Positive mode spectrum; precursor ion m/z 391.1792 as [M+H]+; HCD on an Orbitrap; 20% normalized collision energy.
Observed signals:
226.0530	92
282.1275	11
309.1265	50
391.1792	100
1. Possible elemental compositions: C16H24F2N4O5 (+1.1 ppm), C19H26N4O3S (-1.6 ppm), C14H26F4N4O2S (+1.7 ppm), C18H30O7S (+1.8 ppm), C13H32Cl2N6OS (-4.1 ppm); 55 CHNOPSFCl formulas within 5 ppm
2. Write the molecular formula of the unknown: C19H26N4O3S
3. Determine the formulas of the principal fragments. 309.1265 C15H21N2O3S+, 226.0530 C10H12NO3S+
4. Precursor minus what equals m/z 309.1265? C4H6N2
5. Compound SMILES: C1CCCN(C(=O)c2cc(S(=O)(=O)NCC)ccc2C)C1c1ccnn1C
